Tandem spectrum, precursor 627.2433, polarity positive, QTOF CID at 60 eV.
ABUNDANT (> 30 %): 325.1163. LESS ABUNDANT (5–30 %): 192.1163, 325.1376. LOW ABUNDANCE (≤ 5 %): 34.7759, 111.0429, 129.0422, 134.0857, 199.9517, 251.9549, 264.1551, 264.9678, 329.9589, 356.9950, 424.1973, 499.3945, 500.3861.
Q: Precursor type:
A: [2M+Na]+
Q: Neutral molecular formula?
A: C16H18N2O4
Q: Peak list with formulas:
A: 325.1163 C16H18N2NaO4+
Q: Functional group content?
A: carboxylic acid, amide, benzene ring
Q: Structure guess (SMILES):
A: CC(=O)N1CCc2cc(C(=O)NC3CC(C(=O)O)C3)ccc21
